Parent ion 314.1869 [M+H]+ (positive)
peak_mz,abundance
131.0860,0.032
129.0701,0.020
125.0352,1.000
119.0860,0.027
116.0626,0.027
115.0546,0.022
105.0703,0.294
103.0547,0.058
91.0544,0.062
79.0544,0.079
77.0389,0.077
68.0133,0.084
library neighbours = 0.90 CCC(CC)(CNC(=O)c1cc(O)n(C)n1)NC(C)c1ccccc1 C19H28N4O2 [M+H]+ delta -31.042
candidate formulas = C10H25ClFN7O (+1.0 ppm), C18H23N3O2 (+1.9 ppm), C8H21F2N9O2 (+3.2 ppm), C12H28ClN3O4 (+8.9 ppm); 26 CHNOPSFCl formulas within 10 ppm
formula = C18H23N3O2
diagnostic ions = 91.0544 = benzyl/tropylium, 77.0389 = phenyl
groups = amide; benzene ring; pyrrolidine; pyrazole
smiles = Cc1cccc(CC2(C)CCCN2C(=O)c2cc(O)n(C)n2)c1
instrument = Bruker timsTOF Pro 2
collision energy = 60 eV
ccs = 173.4
